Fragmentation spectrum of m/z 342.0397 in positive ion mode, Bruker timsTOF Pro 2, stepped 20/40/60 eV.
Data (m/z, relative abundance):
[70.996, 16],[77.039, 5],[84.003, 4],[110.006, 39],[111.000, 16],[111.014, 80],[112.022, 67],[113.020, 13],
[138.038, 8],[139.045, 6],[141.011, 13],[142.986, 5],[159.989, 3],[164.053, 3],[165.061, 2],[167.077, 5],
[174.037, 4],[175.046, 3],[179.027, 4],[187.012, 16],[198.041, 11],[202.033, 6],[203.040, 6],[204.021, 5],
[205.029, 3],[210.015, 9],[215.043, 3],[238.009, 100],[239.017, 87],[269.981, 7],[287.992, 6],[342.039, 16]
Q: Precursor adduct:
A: [M+H]+
Q: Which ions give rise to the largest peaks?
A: 238.009 C11H9ClNOS+, 112.022 C5H6NS+, 111.014 C5H5NS+, 110.006 C5H4NS+, 70.996 C3H3S+
Q: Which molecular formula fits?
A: C15H16ClNO2S2
Q: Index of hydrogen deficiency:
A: 8
Q: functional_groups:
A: benzene ring; thiazole; aryl chloride
Q: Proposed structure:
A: O=S(Cc1csc(COc2ccc(Cl)cc2)n1)CC1CC1
